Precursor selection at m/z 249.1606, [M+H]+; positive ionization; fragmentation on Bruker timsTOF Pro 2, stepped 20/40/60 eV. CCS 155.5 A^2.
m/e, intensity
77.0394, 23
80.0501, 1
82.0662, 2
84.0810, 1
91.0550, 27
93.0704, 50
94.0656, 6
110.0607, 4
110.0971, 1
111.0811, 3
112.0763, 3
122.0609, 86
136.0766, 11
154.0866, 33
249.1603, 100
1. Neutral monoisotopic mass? 248.1525
2. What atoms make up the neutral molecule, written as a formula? C14H20N2O2
3. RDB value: 6
4. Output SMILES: Cc1ccc(C(=O)N2C3CCC2CC(O)C3)n1C
